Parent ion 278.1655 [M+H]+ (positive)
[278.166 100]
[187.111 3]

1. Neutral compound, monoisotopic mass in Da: 277.1579
2. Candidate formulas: C18H19N3 (+1.2 ppm), C8H17F2N9 (+2.6 ppm), C10H23N5O2S (+3.5 ppm); 5 CHNOPSFCl formulas within 5 ppm
3. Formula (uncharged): C18H19N3
4. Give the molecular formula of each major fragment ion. 187.111 C11H13N3+
5. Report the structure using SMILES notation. Cc1nc(-c2cccc(NCc3ccccc3)c2)[nH]c1C
6. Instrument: Orbitrap ID-X
7. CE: NCE 20
